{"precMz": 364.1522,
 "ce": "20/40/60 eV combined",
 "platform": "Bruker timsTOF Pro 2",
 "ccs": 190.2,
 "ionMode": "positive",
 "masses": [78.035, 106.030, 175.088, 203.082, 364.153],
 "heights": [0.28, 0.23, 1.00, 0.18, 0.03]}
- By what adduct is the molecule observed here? [M+H]+
- So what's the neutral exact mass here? 363.1444
- Which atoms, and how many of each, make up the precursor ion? C18H18N7O2+
- Peak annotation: 175.088 C10H11N2O+; 106.030 C6H4NO+; 78.035 C5H4N+
- Annotation, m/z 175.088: C10H11N2O+
- What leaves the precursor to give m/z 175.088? C8H7N5O
- Give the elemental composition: C18H17N7O2
- double_bond_equivalents: 14
- What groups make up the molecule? amide; pyridine; pyrrolidine; pyrazole; pyrimidine
- Annotated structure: O=C(Nc1cnn(-c2ncccn2)c1)C1CCCN1C(=O)c1ccccn1
- Identify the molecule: (2S)-1-(pyridine-2-carbonyl)-N-[1-(pyrimidin-2-yl)-1H-pyrazol-4-yl]pyrrolidine-2-carboxamide
